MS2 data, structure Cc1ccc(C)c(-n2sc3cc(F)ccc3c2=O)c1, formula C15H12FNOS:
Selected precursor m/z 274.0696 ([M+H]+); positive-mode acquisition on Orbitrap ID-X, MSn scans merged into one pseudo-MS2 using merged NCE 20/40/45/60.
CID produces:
<pre>
51.023 (int. 63)
65.039 (int. 103)
79.054 (int. 137)
91.054 (int. 243)
93.070 (int. 90)
95.049 (int. 137)
103.054 (int. 82)
105.070 (int. 220)
106.078 (int. 74)
120.081 (int. 317)
121.065 (int. 147)
274.070 (int. 999)
</pre>
